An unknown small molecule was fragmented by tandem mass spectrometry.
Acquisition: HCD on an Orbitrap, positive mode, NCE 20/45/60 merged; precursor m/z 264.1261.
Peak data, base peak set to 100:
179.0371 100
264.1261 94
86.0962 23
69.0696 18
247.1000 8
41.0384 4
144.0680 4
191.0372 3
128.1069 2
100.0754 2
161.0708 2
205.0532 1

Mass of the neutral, [M+H]+ basis: 264.1261 - 1.0073 = 263.1188 Da
5 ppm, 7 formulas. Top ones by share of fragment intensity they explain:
C14H18ClN3 -0.4 ppm, 97%
C11H21NO4S -1.2 ppm, 97%
C9H15F2N5O2 -2.1 ppm, 99%
C12H14FN5O +2.2 ppm, 32%
C10H19FN3O2P -4.1 ppm, 30%
Result: C14H18ClN3 (-0.4 ppm, RDBE 7). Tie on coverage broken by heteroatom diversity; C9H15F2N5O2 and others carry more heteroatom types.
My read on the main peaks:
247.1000 C14H16ClN2+, loss of ammonia (H3N)
191.0372 C10H8ClN2+, loss of C4H11N
179.0371 C9H8ClN2+, loss of C5H11N
144.0680 C9H8N2+, loss of C5H11ClN
86.0962 C5H12N+, loss of C9H7ClN2
69.0696 C5H9+, loss of C9H10ClN3
41.0384 C3H5+, loss of C11H14ClN3
Pieces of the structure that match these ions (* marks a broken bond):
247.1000 *CCCC(C)Nc1ccnc2cc(Cl)ccc12
191.0372 *C(*)Nc1ccnc2cc(Cl)ccc12
179.0371 *Nc1ccnc2cc(Cl)ccc12
144.0680 *Nc1ccnc2cc(*)ccc12
The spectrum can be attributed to Didesethyl Chloroquine, C14H18ClN3, CC(CCCN)Nc1ccnc2cc(Cl)ccc12.
Class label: Quinolines and derivatives / Aminoquinolines and derivatives
